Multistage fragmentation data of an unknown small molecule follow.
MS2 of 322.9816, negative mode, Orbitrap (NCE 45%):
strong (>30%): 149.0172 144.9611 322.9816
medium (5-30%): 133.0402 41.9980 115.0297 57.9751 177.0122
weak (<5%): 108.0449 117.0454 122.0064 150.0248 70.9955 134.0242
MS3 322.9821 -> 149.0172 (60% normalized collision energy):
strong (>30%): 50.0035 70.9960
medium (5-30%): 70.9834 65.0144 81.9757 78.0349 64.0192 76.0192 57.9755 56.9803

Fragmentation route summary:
C14H9Cl2N2OS- -(C7H4Cl2O)-> C7H5N2S-
1. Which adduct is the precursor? [M-H]-
2. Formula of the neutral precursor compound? C14H10Cl2N2OS
3. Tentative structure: Cc1sc(NC(=O)c2ccc(Cl)cc2Cl)c(C#N)c1C
